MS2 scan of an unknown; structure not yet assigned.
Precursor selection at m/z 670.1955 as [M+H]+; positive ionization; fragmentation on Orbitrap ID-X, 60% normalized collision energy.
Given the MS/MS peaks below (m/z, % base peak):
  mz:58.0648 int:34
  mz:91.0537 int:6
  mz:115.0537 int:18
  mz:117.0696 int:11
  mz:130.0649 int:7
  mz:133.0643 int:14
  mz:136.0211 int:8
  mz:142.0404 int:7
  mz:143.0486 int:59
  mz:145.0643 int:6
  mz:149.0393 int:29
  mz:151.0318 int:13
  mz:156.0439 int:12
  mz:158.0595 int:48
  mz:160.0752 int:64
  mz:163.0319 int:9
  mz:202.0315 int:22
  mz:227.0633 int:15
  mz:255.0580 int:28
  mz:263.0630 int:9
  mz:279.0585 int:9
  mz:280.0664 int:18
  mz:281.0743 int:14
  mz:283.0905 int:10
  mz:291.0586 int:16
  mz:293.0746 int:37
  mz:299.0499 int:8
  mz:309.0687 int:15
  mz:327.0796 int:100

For [M+H]+ the neutral molecule weighs 670.1955 - 1.0073 = 669.1882.
Taking C35H32FN5O4S2 from the 537 candidates at 5 ppm (+0.4 ppm error, RDBE 22).
Proposed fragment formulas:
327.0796 C17H15N2O3S+, loss of C18H18FN3OS
293.0746 C17H13N2OS+, loss of C18H20FN3O3S
160.0752 C10H10NO+, loss of C25H23FN4O3S2
149.0393 C9H6FO+, loss of C26H27N5O3S2
58.0648 C3H8N+, loss of C32H25FN4O4S2; dimethyliminium
Interpreted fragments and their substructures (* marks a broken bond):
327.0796 *CCCc1sc(N2CCc3cccc(C(*)=O)c3C2)nc1C(=O)O
293.0746 *CCc1cccc(C(=O)Nc2nc3ccccc3s2)c1C*
160.0752 *C(=O)c1cccc2c1CN(*)CC2
58.0648 *CN(C)C
It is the C35H32FN5O4S2 compound drawn as C1CN(c2nc(C(=O)O)c(CCCOc3ccc(C#CCN(C)C)cc3F)s2)Cc2c1cccc2C(=O)Nc1nc2ccccc2s1.
